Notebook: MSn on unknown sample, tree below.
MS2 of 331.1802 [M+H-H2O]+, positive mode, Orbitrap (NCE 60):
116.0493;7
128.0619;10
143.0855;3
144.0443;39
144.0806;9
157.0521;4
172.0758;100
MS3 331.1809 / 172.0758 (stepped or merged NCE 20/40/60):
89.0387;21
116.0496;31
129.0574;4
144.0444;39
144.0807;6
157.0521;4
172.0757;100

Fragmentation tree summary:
C22H23N2O+, minus C11H13N gives C11H10NO+
Q: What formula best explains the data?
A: C22H24N2O2
Q: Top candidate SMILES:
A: CCn1cc(C(=O)NCC2(C(O)c3ccccc3)CC2)c2ccccc21
